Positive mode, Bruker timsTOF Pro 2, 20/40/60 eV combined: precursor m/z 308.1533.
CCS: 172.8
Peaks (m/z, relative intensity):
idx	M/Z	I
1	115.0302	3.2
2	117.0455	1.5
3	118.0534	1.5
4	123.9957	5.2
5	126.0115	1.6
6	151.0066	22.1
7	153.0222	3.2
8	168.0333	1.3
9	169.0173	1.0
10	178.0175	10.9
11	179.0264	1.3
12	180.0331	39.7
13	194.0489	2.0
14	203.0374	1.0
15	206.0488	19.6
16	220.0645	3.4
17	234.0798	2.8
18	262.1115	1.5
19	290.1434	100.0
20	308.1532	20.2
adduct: [M+H]+
formula: C16H22ClN3O
smiles: c1nc(N2CCC(C(C)(C)C)C(O)C2)c(C#N)c(C)c1Cl
